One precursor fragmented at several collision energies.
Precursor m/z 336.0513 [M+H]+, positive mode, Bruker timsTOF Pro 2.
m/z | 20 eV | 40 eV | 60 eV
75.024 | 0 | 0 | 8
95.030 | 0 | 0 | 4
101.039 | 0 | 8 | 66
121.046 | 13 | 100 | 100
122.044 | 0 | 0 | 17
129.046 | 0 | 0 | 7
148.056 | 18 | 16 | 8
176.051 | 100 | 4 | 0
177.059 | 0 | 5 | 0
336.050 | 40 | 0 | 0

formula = C16H11F2NO3S
smiles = O=S(=O)(Cc1coc(-c2ccc(F)cc2)n1)c1ccc(F)cc1
